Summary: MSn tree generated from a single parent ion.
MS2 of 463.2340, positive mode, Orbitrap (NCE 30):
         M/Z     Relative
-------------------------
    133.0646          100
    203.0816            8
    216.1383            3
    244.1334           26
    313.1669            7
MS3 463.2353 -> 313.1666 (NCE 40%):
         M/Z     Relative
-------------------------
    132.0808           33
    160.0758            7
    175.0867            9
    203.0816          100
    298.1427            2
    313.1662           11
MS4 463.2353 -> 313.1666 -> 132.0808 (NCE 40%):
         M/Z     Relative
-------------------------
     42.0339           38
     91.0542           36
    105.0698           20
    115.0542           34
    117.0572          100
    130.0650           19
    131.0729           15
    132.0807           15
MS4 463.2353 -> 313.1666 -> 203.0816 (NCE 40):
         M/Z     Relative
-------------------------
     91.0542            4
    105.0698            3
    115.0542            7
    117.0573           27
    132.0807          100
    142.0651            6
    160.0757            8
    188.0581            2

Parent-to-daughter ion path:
C26H31N4O4+ -(C9H10O2)-> C17H21N4O2+ -(C8H11N3O2)-> C9H10N+
C26H31N4O4+ -(C9H10O2)-> C17H21N4O2+ -(C6H10N2)-> C11H11N2O2+
adduct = [M+H]+
formula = C26H30N4O4
smiles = c1(C)cc(C)cc(C(=O)N2CCCC(C(=O)NCc3cccc(C4(C)NC(=O)NC4=O)c3)C2)c1
